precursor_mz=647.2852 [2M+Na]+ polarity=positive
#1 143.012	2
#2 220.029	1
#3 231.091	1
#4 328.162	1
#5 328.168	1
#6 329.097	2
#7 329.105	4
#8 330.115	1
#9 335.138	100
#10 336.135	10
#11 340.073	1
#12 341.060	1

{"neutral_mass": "312.1474", "formula": "C18H20N2O3", "smiles": "O=C(Nc1ccc(NC2CCOCC2)cc1)c1ccccc1O", "instrument": "Bruker timsTOF Pro 2", "collision_energy": "20/40/60 eV combined", "ccs": "253.3"}
